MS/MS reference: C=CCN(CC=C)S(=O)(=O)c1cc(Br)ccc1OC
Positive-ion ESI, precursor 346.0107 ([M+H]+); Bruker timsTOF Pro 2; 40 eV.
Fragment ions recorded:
77.0384|0.303
78.0463|0.774
79.0545|0.237
131.0492|0.210
146.0724|0.359
147.0797|0.254
154.9498|1.000
Collision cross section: 160.5
